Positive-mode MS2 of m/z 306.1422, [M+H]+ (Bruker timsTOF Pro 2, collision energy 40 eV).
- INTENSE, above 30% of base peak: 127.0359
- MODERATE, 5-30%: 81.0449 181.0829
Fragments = 181.0829 C11H11F2+; 127.0359 C7H5F2+; 81.0449 C4H5N2+
Formula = C16H17F2N3O
Smiles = O=C(NCc1ncc[nH]1)C1(c2ccc(F)cc2F)CCCC1
